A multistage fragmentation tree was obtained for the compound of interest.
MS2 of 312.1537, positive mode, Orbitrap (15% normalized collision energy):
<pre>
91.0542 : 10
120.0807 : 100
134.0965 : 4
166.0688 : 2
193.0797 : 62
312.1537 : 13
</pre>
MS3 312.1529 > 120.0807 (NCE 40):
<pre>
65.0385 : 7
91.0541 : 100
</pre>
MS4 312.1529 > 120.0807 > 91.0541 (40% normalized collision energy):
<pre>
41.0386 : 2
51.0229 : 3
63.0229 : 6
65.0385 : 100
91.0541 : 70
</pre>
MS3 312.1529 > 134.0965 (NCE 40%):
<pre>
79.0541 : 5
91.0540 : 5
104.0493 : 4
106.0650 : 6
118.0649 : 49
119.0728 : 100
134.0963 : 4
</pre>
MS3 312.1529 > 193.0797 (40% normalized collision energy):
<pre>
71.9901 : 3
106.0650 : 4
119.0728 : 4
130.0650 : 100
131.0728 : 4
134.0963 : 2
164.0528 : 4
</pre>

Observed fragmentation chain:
C18H22N3S+ -(C10H12N2S)-> C8H10N+ -(CH3N)-> C7H7+
C18H22N3S+ -(C9H10N2S)-> C9H12N+
C18H22N3S+ -(C8H9N)-> C10H13N2S+
- Which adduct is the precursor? [M+H]+
- Empirical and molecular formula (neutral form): C18H21N3S
- Putative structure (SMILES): CCc1ccccc1N1CN(Cc2ccccc2)CNC1=S
